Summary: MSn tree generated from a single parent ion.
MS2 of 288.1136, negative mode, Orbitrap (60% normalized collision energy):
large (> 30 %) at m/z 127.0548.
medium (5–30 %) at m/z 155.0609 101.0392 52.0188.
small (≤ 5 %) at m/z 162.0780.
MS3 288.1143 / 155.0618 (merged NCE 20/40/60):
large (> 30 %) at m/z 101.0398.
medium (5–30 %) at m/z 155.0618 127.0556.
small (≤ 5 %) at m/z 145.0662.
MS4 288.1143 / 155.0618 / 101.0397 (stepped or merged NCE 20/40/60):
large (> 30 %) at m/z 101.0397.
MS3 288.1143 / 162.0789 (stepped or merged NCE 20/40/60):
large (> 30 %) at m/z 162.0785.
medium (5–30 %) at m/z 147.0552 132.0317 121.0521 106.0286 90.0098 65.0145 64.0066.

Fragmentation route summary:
C18H14N3O-, minus C8H7NO gives C10H7N2-, minus C2H2N2 gives C8H5-
Which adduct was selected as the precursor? [M-H]-. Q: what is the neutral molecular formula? C18H15N3O. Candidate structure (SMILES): O=C(NCc1ccccc1)c1cnnc(-c2ccccc2)c1.
